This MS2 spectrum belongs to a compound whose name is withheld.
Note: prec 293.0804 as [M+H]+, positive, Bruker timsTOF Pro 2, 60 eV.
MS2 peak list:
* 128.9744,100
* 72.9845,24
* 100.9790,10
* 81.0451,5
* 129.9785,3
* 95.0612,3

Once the [M+H]+ adduct is accounted for, M = 293.0804 - 1.0073 = 292.0731 Da.
58 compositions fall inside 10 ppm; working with C13H13ClN4O2 (+1.4 ppm; RDBE 9).
Fragment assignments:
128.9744 C5H2ClO2+, loss of C8H12N4
100.9790 C4H2ClO+, loss of C9H12N4O
81.0451 C4H5N2+, loss of C9H9ClN2O2
72.9845 C3H2Cl+, loss of C10H12N4O2
Fragment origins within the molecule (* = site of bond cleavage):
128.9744 *C(=O)c1ccc(Cl)o1
100.9790 *c1ccc(Cl)o1
81.0451 *c1cnccn1
The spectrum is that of 2-[4-(5-chlorofuran-2-carbonyl)piperazin-1-yl]pyrazine, C13H13ClN4O2, SMILES O=C(c1ccc(Cl)o1)N1CCN(c2cnccn2)CC1.
